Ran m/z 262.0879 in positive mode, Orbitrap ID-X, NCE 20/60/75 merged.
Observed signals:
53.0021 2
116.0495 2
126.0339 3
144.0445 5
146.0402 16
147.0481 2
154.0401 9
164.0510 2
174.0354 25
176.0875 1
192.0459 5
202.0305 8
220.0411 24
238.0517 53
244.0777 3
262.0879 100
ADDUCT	[M+H]+
CANDIDATE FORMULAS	C7H18ClFN3O2P (-1.1 ppm), C9H15F4NOS (-1.6 ppm), C8H18Cl2FN3O (-1.8 ppm), C14H12FNO3 (+1.9 ppm), C11H13F2NO4 (-2.5 ppm); 12 CHNOPSFCl formulas within 5 ppm
FORMULA	C14H12FNO3
FRAGMENTS	220.0411 C11H7FNO3+; 174.0354 C10H5FNO+; 146.0402 C9H5FN+
CLASS	Quinoline carboxylic acids
SMILES	CC1CCc2cc(F)cc3c(=O)c(C(=O)O)cn1c23
NAME	flumequine
